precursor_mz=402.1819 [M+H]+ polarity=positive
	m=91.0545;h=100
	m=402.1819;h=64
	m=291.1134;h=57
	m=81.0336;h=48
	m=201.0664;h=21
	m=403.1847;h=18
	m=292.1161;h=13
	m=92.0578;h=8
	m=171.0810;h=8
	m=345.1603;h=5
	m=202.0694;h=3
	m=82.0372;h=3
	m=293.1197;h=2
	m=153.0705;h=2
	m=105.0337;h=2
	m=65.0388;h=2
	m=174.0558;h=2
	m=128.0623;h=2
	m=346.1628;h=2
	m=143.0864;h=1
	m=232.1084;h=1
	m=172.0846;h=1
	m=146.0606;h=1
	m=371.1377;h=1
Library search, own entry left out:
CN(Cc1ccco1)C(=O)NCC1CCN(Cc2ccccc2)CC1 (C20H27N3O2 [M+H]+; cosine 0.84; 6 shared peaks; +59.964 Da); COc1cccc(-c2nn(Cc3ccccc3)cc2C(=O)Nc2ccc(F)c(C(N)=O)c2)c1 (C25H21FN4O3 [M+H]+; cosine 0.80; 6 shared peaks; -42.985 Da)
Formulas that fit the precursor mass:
C11H22F3N9O4 (-0.2 ppm), C24H23N3O3 (+1.7 ppm), C16H27N5O5S (+3.3 ppm), C18H28FN3O4S (-9.6 ppm); 101 CHNOPSFCl formulas within 10 ppm
Elemental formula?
C24H23N3O3
Formula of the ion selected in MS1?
C24H24N3O3+
Which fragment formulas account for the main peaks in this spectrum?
291.1134 C18H15N2O2+, 91.0545 C7H7+, 81.0336 C5H5O+
Can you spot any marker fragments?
91.0545 = benzyl/tropylium
Resolved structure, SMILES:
COc1ccc(-c2nn(Cc3ccccc3)cc2C(=O)N(C)Cc2ccco2)cc1
Instrument:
Bruker timsTOF Pro 2
Collision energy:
20/40/60 eV combined
Collision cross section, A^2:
199.9
